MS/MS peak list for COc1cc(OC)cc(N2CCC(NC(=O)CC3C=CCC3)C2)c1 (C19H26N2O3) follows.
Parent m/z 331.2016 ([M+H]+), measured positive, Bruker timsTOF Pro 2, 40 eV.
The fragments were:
mz,intensity
206.118,100
223.145,26
67.055,16
191.095,12
166.087,8
178.087,8
163.100,5
204.102,5
148.076,4
190.087,4
175.100,3
177.079,3
